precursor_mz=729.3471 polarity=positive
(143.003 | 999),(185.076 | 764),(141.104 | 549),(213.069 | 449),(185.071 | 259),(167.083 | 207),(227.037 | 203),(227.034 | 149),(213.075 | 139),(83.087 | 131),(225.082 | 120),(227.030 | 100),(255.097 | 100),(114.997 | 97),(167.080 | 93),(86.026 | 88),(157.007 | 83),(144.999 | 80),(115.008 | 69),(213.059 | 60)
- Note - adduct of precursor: [2M+H]+
- Suggest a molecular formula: C16H24N6O2S
- Suggested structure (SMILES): CC(C)(C)c1cc(NC(=O)CSc2nnnn2C2CCCCC2)on1
- Name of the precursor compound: N-(3-tert-butyl-1,2-oxazol-5-yl)-2-[(1-cyclohexyl-1H-1,2,3,4-tetrazol-5-yl)sulfanyl]acetamide
- Which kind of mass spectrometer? Bruker timsTOF Pro 2
- Which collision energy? 60 eV
- CCS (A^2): 272.5
